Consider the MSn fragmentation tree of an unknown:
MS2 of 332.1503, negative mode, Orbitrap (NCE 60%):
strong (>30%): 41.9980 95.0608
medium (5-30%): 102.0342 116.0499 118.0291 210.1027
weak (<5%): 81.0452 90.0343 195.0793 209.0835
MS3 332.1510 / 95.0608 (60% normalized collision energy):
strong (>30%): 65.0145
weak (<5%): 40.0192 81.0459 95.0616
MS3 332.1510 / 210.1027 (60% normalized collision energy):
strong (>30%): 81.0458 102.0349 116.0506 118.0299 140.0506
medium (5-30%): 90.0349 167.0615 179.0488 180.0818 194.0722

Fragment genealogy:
C19H18N5O-, minus C14H11N3O gives C5H7N2-
C19H18N5O-, minus C6H6N2O gives C13H12N3-
{"adduct": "[M-H]-", "formula": "C19H19N5O", "smiles": "Cc1cc(C)n(Cc2cccc(C(=O)NN=Cc3cccnc3)c2)n1"}
